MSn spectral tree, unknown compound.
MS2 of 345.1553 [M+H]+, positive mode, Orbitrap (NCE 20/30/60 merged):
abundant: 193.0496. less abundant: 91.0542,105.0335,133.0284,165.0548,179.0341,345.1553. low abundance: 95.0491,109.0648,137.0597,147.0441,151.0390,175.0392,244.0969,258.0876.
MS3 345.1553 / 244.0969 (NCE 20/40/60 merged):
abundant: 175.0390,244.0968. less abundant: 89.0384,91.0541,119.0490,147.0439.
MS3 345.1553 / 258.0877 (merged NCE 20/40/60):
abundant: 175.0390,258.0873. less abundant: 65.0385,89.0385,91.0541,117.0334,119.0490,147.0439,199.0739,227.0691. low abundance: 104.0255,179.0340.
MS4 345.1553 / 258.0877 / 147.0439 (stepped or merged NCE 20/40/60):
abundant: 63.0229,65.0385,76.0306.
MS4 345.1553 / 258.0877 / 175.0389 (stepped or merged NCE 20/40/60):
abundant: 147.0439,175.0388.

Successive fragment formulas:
C17H21N4O4+, minus C3H7N3O gives C14H14NO3+
Q: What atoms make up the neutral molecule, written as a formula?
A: C17H20N4O4
Q: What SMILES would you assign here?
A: COc1cc(C)c(C(=O)N2CCCC2c2nncn2C)cc1C(=O)O
